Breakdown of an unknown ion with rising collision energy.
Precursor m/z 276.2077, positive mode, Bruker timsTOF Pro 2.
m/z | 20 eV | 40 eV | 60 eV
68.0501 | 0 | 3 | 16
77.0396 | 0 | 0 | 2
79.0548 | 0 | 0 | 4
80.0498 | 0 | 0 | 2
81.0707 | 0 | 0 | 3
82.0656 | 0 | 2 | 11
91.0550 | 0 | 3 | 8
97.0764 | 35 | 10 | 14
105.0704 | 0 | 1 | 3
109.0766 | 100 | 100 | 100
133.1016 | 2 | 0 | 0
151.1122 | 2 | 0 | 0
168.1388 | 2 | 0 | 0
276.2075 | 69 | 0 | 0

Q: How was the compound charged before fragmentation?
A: [M+H]+
Q: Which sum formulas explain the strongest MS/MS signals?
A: 109.0766 C6H9N2+; 97.0764 C5H9N2+; 82.0656 C5H8N+; 68.0501 C4H6N+
Q: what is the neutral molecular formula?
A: C16H25N3O
Q: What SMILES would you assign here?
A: Cc1n[nH]c(C)c1CNC(=O)C1CC1C1CCCCC1
Q: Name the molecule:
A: 2-cyclohexyl-N-[(3,5-dimethyl-1H-pyrazol-4-yl)methyl]cyclopropane-1-carboxamide
